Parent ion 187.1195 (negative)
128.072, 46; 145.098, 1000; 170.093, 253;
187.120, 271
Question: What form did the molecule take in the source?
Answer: [M-H]-
Question: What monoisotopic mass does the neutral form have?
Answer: 188.1273
Question: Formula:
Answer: C7H16N4O2
Question: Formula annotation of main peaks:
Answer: 170.093 C7H12N3O2-, 128.072 C6H10NO2-
Question: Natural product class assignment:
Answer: Amino acids and Peptides > Small peptides
Question: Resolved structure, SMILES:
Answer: NC(N)=NCCCCC(N)C(=O)O
Question: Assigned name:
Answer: L-Homoarginine
Question: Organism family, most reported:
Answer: Fabaceae
Question: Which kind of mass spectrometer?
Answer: Orbitrap ID-X
Question: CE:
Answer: 20% (normalized)
